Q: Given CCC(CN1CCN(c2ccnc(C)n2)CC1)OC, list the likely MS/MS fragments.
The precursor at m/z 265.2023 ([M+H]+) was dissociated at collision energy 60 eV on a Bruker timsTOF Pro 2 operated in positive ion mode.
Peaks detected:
strong (>30%): 93.0451 94.0531 95.0607 109.0765 122.0718 136.0873
medium (5-30%): 69.0455 79.0294 81.0451 108.0687 109.0640 110.0740 121.0768 134.0718 138.1028 148.0869 162.1031 164.1184 191.1296
